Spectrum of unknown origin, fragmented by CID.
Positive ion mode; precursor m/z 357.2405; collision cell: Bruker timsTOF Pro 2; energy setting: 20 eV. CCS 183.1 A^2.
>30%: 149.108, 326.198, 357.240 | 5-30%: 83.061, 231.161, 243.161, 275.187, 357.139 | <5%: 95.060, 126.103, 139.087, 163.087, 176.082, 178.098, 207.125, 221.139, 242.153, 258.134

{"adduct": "[M+H]+", "formula": "C19H28N6O", "smiles": "CN1C(=O)CCC(NCc2ccnn2C2CCCC2)C1c1nccn1C", "name": "(5R,6R)-5-{[(1-cyclopentyl-1H-pyrazol-5-yl)methyl]amino}-1-methyl-6-(1-methyl-1H-imidazol-2-yl)piperidin-2-one"}
